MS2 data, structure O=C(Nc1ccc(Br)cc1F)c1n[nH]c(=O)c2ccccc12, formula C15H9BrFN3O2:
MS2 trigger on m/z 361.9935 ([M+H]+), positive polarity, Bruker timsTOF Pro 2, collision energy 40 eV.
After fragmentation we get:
145.0401  100; 117.0441  32; 130.0289  26; 187.9513  25; 90.0342  16; 173.0355  13; 102.0324  5; 118.0410  4; 102.0349  3
CCS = 171.8
